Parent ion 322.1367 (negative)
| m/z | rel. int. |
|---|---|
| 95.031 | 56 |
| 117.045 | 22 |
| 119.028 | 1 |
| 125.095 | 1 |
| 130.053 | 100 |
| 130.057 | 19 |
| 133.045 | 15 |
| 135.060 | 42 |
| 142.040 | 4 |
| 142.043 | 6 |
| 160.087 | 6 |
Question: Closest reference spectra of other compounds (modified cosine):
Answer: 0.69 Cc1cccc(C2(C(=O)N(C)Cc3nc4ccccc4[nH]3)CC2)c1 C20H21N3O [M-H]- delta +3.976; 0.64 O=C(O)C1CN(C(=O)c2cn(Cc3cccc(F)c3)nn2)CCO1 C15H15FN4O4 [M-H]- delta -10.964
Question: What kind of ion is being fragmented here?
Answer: [M-H]-
Question: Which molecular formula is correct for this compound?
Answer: C19H18FN3O
Question: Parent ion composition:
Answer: C19H17FN3O-
Question: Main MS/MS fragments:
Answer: 135.060 C9H8F-, 130.053 C8H6N2-, 95.031 C6H4F-
Question: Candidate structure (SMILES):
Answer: [nH]1c(CN(C)C(=O)C2(c3ccc(F)cc3)CC2)nc2ccccc12
Question: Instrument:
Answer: Bruker timsTOF Pro 2
Question: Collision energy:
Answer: 60 eV
Question: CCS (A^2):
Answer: 179.8
